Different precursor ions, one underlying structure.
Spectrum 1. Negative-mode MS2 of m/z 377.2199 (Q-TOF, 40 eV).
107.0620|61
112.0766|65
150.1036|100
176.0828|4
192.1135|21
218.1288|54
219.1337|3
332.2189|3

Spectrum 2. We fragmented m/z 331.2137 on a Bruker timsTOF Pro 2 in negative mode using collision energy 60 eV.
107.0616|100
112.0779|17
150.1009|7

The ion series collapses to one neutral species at 332.2217 from 377.2199 as [M+HCOO]-, 332.2210 from 331.2137 as [M-H]-.
Q: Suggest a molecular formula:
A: C18H28N4O2
Q: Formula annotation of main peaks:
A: from the [M-H]- precursor, 112.0779 C6H10NO-; 107.0616 C6H7N2-
Q: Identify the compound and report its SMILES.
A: Cc1cccc(NCCNC(=O)CC(C)NC(=O)C2CCCC2)n1
